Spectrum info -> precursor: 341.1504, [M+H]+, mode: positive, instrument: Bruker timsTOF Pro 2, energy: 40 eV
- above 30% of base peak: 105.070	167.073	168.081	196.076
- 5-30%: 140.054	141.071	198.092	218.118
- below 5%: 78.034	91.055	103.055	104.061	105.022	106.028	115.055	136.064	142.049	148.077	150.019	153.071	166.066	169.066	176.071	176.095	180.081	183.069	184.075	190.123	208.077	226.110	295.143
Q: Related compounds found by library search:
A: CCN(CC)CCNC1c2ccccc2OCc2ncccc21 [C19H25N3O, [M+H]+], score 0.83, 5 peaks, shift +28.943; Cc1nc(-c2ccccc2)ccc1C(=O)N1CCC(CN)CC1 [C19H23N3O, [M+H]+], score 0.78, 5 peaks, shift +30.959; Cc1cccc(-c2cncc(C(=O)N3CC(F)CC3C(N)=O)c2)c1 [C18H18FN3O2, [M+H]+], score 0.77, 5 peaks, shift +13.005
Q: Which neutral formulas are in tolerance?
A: C19H20N2O4 (+2.4 ppm), C18H25ClO4 (-3.0 ppm), C17H22F2N2OS (+3.0 ppm), C13H22F2N2O6 (-4.3 ppm), C18H23F2O2P (+8.1 ppm); 62 CHNOPSFCl formulas within 10 ppm
Q: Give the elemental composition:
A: C19H20N2O4
Q: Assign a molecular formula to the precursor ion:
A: C19H21N2O4+
Q: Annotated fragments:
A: 218.118 C13H16NO2+; 198.092 C13H12NO+; 168.081 C12H10N+; 167.073 C12H9N+; 148.077 C9H10NO+; 141.071 C11H9+; 136.064 C7H8N2O+; 105.070 C8H9+
Q: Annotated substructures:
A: carboxylic acid, amide, benzene ring, pyridine
Q: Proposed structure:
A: n1cc(C(=O)N(CCc2ccccc2)C2CCOC2)ccc1C(=O)O
